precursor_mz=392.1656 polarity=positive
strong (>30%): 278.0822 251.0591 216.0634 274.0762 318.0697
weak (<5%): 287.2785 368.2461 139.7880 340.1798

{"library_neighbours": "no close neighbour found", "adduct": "[M+Na]+", "formula": "C17H22F3N5O", "fragments": "318.0697 C13H10F3N4NaO+, 278.0822 C10H11F2N5NaO+", "smiles": "CCCC1(CNC(=O)NCc2nnc3ccc(C(F)(F)F)cn23)CCC1", "instrument": "Bruker timsTOF Pro 2", "collision_energy": "60 eV", "ccs": "198.0"}
